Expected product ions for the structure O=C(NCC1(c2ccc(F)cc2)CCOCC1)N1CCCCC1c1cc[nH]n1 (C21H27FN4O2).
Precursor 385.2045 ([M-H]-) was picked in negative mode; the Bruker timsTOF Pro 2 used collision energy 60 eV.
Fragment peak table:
up to 5%:
93.0463 [C5H5N2-]
5 to 30%:
67.0309	148.0881 [C8H10N3-]
over 30%:
150.1035 [C8H12N3-]
CCS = 187.9
